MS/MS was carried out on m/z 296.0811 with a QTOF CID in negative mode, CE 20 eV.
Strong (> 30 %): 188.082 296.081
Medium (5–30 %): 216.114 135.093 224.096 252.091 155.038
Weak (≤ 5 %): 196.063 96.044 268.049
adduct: [M-H]-
formula: C13H16ClN3O3
smiles: CC(C)c1ncc(Cl)c(C(=O)NC2(C(=O)O)CCC2)n1
